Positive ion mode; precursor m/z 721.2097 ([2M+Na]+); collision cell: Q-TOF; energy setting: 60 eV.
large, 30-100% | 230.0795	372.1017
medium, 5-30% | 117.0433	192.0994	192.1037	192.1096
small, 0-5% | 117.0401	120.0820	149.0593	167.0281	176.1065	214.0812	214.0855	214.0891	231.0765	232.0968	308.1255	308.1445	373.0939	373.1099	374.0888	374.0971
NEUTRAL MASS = 349.1096
FORMULA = C16H19N3O4S
FRAGMENTS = 117.0433 C5H6N2Na+
SMILES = CCOc1cccc(C(=O)NCCS(=O)(=O)Nc2ccccn2)c1
